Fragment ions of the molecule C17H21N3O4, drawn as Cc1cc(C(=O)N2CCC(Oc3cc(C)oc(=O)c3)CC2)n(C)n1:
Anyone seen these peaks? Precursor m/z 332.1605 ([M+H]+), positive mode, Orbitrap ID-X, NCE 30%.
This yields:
S (> 30 %): 123.0549 [C6H7N2O+], 206.1287 [C11H16N3O+], 110.0596 [C6H8NO+]
M (5–30 %): 127.0386 [C6H7O3+], 67.0538 [C5H7+], 259.0650, 109.0756
W (≤ 5 %): 152.0814 [C7H10N3O+]
